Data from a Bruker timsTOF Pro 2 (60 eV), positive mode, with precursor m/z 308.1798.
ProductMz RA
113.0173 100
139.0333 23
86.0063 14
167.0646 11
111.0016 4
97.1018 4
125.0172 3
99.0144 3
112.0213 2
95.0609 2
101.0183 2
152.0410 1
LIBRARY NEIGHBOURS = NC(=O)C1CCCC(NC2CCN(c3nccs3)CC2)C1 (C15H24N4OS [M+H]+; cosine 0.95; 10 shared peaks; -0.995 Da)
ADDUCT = [M+H]+
CANDIDATE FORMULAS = C16H25N3OS (+2.2 ppm), C15H27ClFNO2 (+3.5 ppm), C14H27FNO3P (+4.1 ppm), C13H23F2N3O3 (+5.8 ppm), C12H25N3O6 (-5.9 ppm); 18 CHNOPSFCl formulas within 10 ppm
FORMULA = C16H25N3OS
GROUPS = amide; piperidine; thiazole
SMILES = C1CC(NC(=O)CC2CCCCC2)CCN1c1nccs1
